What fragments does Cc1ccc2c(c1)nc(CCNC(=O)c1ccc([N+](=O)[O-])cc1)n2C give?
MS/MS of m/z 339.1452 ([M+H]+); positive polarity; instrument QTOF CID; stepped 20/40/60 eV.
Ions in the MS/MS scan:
**large [30-100%]** 173.108 [C11H13N2+]	339.146 [C18H19N4O3+]
**medium [5-30%]** 145.076 [C9H9N2+]	158.084 [C10H10N2+]
**small [0-5%]** 106.065 [C7H8N+]	157.076 [C10H9N2+]	132.068 [C8H8N2+]	133.076 [C8H9N2+]	117.058 [C8H7N+]
CCS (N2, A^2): 186.6
